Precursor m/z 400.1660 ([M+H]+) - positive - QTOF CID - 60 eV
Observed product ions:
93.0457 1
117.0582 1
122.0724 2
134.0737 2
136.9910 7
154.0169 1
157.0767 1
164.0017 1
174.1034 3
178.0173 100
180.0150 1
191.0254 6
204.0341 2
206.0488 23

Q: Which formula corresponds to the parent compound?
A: C19H22ClN7O
Q: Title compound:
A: 4-[(3R)-3-[(3-chloro-5-cyanopyridin-2-yl)amino]pyrrolidin-1-yl]-N,N,5,6-tetramethylpyrimidine-2-carboxamide
Q: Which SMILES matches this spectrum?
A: Cc1nc(C(=O)N(C)C)nc(N2CCC(Nc3ncc(C#N)cc3Cl)C2)c1C
